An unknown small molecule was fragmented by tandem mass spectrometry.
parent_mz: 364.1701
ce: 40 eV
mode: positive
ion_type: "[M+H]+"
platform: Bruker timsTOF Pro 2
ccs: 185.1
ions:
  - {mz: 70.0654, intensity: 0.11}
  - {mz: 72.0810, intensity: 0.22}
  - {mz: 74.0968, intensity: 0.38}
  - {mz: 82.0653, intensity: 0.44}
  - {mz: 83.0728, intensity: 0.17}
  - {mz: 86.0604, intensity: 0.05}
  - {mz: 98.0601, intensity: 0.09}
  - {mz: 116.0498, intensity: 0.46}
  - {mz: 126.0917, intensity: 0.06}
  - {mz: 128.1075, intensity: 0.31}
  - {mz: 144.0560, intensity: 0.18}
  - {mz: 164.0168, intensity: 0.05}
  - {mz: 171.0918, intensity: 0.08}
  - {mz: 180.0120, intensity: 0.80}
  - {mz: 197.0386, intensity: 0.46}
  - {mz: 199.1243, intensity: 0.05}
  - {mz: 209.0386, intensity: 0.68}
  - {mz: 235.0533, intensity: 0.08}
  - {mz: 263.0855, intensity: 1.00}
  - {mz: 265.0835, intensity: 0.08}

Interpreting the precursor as [M+H]+ gives M = 364.1701 - 1.0073, i.e. 363.1628 Da.
Candidates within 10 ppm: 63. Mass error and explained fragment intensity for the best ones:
C11H25N9OS2 +1.3 ppm, 83%
C18H25N3O3S +3.2 ppm, 97%
C13H26ClN7OS +5.6 ppm, 84%
C12H26N7O2PS +6.0 ppm, 96%
Rather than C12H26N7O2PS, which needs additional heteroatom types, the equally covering C18H25N3O3S is selected (+3.2 ppm, RDBE 8).
Explained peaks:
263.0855 C13H15N2O2S+, loss of C5H11NO
180.0120 C8H6NO2S+, loss of C10H20N2O
116.0498 C8H6N+, loss of C10H20N2O3S
82.0653 C5H8N+, loss of C13H18N2O3S
74.0968 C4H12N+, loss of C14H14N2O3S
Substructures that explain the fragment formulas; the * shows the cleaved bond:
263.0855 *C1CCN(S(=O)(=O)c2cccc(C)c2C#N)CC1
180.0120 *S(=O)(=O)c1cccc(C)c1C#N
116.0498 *c1cccc(C)c1C#N
82.0653 *C1CCN(*)CC1
Everything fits Cc1cccc(S(=O)(=O)N2CCC(C(=O)N(C)C(C)C)CC2)c1C#N, a C18H25N3O3S molecule.
